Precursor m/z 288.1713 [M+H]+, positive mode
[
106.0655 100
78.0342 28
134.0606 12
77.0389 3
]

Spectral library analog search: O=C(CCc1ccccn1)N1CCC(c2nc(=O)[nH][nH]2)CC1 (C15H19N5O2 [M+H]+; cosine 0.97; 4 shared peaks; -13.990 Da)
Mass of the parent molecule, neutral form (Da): 287.1634
Possible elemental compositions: C13H22FN3O3 (-1.7 ppm), C16H21N3O2 (+2.3 ppm), C10H23F2N3O4 (-5.7 ppm), C11H21F4N3O (+6.8 ppm); 14 CHNOPSFCl formulas within 10 ppm
Formula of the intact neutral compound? C16H21N3O2
Peak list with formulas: 134.0606 C8H8NO+, 106.0655 C7H8N+, 78.0342 C5H4N+
Notes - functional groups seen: amide; lactam; pyridine; piperazine
Elucidated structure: O=C1CN(C(=O)CCc2ccccn2)C2CCCCC2N1
Instrument: Bruker timsTOF Pro 2
Which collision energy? 60 eV
Collision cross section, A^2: 171.8
